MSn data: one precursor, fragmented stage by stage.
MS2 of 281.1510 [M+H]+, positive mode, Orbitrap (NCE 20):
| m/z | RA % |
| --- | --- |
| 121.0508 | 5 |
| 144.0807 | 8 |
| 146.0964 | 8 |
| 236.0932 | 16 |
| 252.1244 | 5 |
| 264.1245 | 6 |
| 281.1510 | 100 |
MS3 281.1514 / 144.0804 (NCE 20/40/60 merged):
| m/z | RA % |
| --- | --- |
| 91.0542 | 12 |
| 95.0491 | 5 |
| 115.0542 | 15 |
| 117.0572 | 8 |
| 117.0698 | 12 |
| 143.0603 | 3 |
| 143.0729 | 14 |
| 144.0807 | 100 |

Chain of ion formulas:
C15H17N6+, minus C5H7N5 gives C10H10N+
Q: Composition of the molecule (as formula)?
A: C15H16N6
Q: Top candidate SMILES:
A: NCCC1CN(c2ncnc3[nH]ncc23)c2ccccc21
